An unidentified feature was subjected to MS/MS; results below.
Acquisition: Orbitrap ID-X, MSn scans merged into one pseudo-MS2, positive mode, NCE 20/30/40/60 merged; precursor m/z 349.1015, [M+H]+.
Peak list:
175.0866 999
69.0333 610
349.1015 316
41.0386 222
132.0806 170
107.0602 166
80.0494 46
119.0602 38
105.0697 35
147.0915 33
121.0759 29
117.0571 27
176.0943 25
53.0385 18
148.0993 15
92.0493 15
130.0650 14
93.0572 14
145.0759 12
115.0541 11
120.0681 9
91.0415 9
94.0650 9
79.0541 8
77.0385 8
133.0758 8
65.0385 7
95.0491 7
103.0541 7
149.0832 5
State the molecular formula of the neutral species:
C17H17FN2O3S
What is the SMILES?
c1(NS(=O)(=O)c2ccc(F)c(C)c2)ccc(N2CCCC2=O)cc1
